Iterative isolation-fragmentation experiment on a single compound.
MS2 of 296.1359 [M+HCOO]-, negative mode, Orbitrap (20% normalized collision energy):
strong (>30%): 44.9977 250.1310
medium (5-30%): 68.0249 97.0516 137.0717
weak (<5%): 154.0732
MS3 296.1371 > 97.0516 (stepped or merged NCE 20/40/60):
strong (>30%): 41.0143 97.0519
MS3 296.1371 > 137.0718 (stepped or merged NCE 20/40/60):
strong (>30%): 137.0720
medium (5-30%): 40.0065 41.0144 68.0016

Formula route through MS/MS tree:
C12H18N5O4- -(C9H13NO4)-> C3H5N4-
Question: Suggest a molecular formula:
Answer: C11H17N5O2
Question: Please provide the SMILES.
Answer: CNC(=O)Cn1cnc(NC(=O)CCC2CC2)n1
